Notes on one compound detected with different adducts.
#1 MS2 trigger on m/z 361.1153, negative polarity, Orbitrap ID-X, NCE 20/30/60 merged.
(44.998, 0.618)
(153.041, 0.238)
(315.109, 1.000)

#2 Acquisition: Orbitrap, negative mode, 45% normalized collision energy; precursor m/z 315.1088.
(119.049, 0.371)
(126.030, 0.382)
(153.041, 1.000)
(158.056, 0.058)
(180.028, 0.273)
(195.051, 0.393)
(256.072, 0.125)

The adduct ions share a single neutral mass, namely 316.1171 from 361.1153 as [M+HCOO]-; 316.1161 from 315.1088 as [M-H]-.
What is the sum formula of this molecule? C15H16N4O4
Exercise: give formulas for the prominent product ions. from the [M+HCOO]- precursor, 315.109 C15H15N4O4-
SMILES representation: COc1nc(CNC(=O)c2ccc(C(C)=O)cc2)nc(OC)n1
